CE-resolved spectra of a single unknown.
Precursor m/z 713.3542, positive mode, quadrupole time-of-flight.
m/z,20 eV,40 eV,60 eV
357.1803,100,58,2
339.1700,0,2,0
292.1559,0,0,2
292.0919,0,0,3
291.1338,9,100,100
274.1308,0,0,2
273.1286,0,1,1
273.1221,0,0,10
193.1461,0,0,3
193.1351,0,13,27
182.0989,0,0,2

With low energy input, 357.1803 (C20H25N2O4+) is the prominent product ion; with high energy input, 291.1338 (C15H19N2O4+) is.
Adduct: [2M+H]+
Fragments: 357.1803 C20H25N2O4+; 291.1338 C15H19N2O4+; 193.1351 C11H17N2O+
Formula: C20H24N2O4
Smiles: CC(C)CNC(=O)c1ccc(NC(=O)C2C3C=CC(C3)C2C(=O)O)cc1
Name: 3-({4-[(2-methylpropyl)carbamoyl]phenyl}carbamoyl)bicyclo[2.2.1]hept-5-ene-2-carboxylic acid
